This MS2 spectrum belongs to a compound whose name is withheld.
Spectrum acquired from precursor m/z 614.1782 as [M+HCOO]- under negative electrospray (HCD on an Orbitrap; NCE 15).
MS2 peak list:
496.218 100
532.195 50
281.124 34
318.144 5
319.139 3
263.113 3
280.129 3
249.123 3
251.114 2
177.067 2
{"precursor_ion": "C26H34Cl2N5O8-", "fragments": "532.195 C25H31ClN5O6-, 496.218 C25H30N5O6-", "formula": "C25H33Cl2N5O6", "rdbe": "11", "np_class": "Amino acids and Peptides; Oligopeptides", "groups": "lactam; alcohol; benzene ring; pyrrolidine", "smiles": "CCC1NC(=O)C2C(Cl)C(Cl)CN2C(=O)C(CC)NC(=O)CC(c2ccccc2)NC(=O)C(CO)NC1=O", "name": "actinc"}
